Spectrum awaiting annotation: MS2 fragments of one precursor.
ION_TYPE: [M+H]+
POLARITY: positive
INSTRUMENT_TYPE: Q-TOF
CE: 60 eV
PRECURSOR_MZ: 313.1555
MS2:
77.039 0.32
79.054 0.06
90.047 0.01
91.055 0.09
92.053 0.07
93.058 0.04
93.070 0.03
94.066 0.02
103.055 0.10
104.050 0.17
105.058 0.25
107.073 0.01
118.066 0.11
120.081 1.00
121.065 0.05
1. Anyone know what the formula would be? C18H20N2O3
2. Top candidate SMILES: COC(=O)c1ccc(CNC(=O)CN(C)c2ccccc2)cc1
